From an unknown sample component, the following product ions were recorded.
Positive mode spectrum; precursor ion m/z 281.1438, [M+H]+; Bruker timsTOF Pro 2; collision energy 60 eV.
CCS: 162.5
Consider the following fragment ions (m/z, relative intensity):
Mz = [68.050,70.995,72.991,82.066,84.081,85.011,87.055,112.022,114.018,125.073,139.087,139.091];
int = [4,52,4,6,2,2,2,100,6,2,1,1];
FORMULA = C13H20N4OS
SMILES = Cc1ncc(CN2CCC(N3CCNC3=O)CC2)s1
